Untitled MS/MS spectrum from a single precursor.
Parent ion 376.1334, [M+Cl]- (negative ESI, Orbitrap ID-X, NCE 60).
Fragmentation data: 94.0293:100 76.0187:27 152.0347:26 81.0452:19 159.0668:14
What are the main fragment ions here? 81.0452 C4H5N2-
Empirical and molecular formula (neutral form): C21H19N5
Assigned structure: Cc1nccn1-c1cc(NC(c2ccccc2)c2ccccc2)ncn1
